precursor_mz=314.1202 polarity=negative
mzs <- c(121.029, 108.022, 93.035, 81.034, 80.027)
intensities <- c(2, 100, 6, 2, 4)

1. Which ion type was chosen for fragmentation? [M-H]-
2. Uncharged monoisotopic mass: 315.1271
3. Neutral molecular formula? C18H18FNO3
4. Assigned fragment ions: 108.022 C6H4O2-, 93.035 C6H5O-, 80.027 C5H4O-
5. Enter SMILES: O=C(COc1ccccc1O)N1CCC(c2ccc(F)cc2)C1
6. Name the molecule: 1-[3-(4-fluorophenyl)pyrrolidin-1-yl]-2-(2-hydroxyphenoxy)ethan-1-one
7. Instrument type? Bruker timsTOF Pro 2
8. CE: 60 eV
9. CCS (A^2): 174.1
